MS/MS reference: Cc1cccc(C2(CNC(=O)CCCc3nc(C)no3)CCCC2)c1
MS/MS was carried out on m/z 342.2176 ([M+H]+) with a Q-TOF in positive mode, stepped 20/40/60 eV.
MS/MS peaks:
- 153.0669 100
- 105.0707 71
- 342.2182 70
- 173.1333 9
- 125.0720 8
- 190.1602 7
- 79.0557 5
- 81.0712 4
CCS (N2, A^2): 187.2
